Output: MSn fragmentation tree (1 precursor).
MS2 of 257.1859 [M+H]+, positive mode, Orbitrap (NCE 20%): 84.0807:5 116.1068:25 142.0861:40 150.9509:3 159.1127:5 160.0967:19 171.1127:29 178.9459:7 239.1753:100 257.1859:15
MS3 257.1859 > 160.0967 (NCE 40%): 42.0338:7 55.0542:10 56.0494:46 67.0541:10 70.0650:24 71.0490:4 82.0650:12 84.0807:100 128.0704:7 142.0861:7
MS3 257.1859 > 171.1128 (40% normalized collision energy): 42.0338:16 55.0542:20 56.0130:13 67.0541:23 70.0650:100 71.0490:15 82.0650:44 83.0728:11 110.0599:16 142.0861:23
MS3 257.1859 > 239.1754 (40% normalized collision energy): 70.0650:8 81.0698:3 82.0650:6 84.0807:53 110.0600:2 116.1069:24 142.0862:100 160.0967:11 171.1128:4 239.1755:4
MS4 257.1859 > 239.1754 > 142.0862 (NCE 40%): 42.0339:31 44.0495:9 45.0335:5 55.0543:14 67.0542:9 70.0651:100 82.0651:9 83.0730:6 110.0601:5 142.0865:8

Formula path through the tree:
C13H25N2O3+ -(C5H10O)-> C8H15N2O2+
C13H25N2O3+ -(H2O)-> C13H23N2O2+ -(C6H11N)-> C7H12NO2+
FORMULA	C13H24N2O3
SMILES	C(CNC(=O)N1CCCC(OC)C1)C1(O)CCC1
